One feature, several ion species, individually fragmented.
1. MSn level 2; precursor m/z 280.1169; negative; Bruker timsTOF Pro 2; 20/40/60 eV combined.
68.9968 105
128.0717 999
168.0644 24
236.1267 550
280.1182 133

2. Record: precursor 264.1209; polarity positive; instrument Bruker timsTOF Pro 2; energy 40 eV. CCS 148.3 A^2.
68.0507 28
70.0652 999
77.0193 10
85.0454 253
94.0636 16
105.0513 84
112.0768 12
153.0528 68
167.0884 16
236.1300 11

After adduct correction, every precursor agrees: 281.1242 from 280.1169 as [M-H]-, 281.1242 from 264.1209 as [M+H-H2O]+.
FORMULA	C12H18F3NO3
FRAGMENTS	from the [M-H]- precursor, 236.1267 C11H17F3NO-, 128.0717 C6H10NO2-, 68.9968 CF3-
SMILES	CC(C)(CC(=O)N1CCCC1CC(=O)O)C(F)(F)F
NAME	2-[1-(4,4,4-trifluoro-3,3-dimethylbutanoyl)pyrrolidin-2-yl]acetic acid
